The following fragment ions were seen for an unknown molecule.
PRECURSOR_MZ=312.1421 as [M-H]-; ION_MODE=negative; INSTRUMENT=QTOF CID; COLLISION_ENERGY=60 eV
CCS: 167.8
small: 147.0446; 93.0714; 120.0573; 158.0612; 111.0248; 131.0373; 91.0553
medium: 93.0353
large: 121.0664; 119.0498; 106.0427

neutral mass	313.1489
precursor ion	C16H20F2NO3-
fragments	147.0446 C9H7O2-; 121.0664 C8H9O-; 119.0498 C8H7O-; 106.0427 C7H6O-
formula	C16H21F2NO3
rdbe	6
groups	amide, phenol, alcohol, benzene ring
smiles	CC(C(=O)NCC1(O)CCC(F)(F)CC1)c1cccc(O)c1
